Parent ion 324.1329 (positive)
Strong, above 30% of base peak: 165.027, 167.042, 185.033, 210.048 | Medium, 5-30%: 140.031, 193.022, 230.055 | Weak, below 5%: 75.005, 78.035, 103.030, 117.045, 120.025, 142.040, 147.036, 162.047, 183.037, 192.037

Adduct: [M+H]+
Formula: C16H16F3N3O
Fragments: 210.048 C9H6F2N3O+, 193.022 C9H3F2N2O+, 185.033 C8H4F3N2+
Groups: amide; pyridine; imidazole; trifluoromethyl
Smiles: CC1(NC(=O)c2ccc3nc(C(F)(F)F)cn3c2)CC=CCC1
Instrument: Bruker timsTOF Pro 2
Collision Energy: 60 eV
